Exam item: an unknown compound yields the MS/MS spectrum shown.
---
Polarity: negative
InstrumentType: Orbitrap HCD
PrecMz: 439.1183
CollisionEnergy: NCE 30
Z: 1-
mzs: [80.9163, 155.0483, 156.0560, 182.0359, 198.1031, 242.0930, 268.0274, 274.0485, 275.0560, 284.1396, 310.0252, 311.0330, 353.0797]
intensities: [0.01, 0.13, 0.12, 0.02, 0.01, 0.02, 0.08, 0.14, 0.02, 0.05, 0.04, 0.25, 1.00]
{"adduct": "[M-H]-", "formula": "C22H21ClN4O4", "rdbe": "14", "groups": "carboxylic acid, benzene ring, pyridine, indole, aryl chloride", "smiles": "CC(C)Oc1ncc(-c2nc(-c3cccc4c3ccn4CCCC(=O)O)no2)cc1Cl"}
